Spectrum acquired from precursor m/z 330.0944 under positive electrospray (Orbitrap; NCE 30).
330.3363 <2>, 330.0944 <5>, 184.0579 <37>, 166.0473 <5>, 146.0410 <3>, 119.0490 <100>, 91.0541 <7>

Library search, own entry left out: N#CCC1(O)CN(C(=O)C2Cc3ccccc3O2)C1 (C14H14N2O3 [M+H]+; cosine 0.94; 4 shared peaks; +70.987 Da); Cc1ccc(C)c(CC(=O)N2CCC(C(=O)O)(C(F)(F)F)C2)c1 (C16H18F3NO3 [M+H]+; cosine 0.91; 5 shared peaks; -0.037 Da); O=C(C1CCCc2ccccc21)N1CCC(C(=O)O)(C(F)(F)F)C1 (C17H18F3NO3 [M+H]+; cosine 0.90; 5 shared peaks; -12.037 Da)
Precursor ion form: [M+H]+
Calculate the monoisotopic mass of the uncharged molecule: 329.0875
Which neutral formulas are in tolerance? C15H14F3NO4 (-1.1 ppm), C11H20ClNO8 (-1.9 ppm), C7H16ClF4N5O3 (-2.0 ppm), C11H21FNO5PS (+2.8 ppm); 35 CHNOPSFCl formulas within 5 ppm
What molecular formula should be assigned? C15H14F3NO4
For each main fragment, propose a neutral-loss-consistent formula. 184.0579 C6H9F3NO2+, 119.0490 C8H7O+, 91.0541 C7H7+
Top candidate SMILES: O=C(C1COc2ccccc21)N1CCC(C(=O)O)(C(F)(F)F)C1
